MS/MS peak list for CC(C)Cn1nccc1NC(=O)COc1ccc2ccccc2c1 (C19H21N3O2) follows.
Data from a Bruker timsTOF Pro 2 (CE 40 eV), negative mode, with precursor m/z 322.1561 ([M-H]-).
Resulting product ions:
strong (>30%): 143.050
medium (5-30%): 208.088 264.151
weak (<5%): 206.072
